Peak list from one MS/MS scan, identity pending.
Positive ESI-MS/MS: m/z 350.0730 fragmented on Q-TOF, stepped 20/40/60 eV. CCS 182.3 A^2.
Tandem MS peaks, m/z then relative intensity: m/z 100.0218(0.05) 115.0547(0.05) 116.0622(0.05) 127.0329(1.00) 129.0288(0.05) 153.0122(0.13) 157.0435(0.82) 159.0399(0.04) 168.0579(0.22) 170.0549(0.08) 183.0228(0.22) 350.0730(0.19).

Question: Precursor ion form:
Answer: [M+H]+
Question: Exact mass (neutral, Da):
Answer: 349.0652
Question: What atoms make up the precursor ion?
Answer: C16H17ClN3O2S+
Question: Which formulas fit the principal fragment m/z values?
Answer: 168.0579 C9H11ClN+; 157.0435 C6H9N2OS+; 153.0122 C6H5N2OS+; 127.0329 C5H7N2S+; 116.0622 C9H8+
Question: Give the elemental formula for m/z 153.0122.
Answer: C6H5N2OS+
Question: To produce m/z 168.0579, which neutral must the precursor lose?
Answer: C7H6N2O2S
Question: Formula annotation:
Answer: C16H16ClN3O2S
Question: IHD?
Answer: 10
Question: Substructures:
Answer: urea; benzene ring; thiazole; aryl chloride
Question: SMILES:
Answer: O=C(Nc1nc2c(s1)COCC2)NC1(c2cccc(Cl)c2)CC1
